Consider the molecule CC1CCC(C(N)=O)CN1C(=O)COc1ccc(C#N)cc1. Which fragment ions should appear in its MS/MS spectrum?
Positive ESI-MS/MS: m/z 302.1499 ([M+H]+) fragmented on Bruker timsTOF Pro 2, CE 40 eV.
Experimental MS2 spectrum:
166.086 ... 72
138.092 ... 10
132.045 ... 59
126.092 ... 16
108.081 ... 100
104.049 ... 23
102.034 ... 39
98.097 ... 34
97.089 ... 12
96.081 ... 21
81.070 ... 44
79.054 ... 12
